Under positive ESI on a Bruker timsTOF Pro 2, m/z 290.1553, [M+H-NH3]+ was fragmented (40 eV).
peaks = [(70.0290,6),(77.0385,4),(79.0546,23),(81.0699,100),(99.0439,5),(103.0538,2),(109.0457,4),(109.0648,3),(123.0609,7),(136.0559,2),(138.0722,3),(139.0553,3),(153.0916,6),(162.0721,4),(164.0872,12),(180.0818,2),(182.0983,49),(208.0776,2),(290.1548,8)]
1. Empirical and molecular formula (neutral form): C17H23FN2O2
2. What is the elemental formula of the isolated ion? C17H21FNO2+
3. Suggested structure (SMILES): NC1CCCC(C(=O)N2CCOC(c3ccccc3F)C2)C1
4. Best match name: 3-[2-(2-fluorophenyl)morpholine-4-carbonyl]cyclohexan-1-amine
